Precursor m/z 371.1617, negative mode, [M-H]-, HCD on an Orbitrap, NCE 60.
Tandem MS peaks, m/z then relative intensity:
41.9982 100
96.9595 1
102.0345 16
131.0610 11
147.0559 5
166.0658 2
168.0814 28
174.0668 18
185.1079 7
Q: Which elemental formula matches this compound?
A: C21H20N6O
Q: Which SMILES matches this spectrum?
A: O=C(NC1CCCc2c1[nH]c1ccccc21)C(c1ccccc1)n1cnnn1
